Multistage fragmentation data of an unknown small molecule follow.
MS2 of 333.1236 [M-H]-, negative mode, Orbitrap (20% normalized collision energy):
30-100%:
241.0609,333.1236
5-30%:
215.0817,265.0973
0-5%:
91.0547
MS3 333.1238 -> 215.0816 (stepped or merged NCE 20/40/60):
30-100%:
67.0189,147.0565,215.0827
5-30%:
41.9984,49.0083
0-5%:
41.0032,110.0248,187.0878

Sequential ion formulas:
C20H17N2O3- -(C8H6O)-> C12H11N2O2-
Elemental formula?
C20H18N2O3
What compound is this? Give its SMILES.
Cc1ccc(NC(=O)c2ccco2)cc1NC(=O)Cc1ccccc1
